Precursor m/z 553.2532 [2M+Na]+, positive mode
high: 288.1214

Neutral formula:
C14H19NO4
Which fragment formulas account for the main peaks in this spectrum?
288.1214 C14H19NNaO4+
Instrument:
Bruker timsTOF Pro 2
CE:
20/40/60 eV combined
Collision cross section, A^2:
225.4
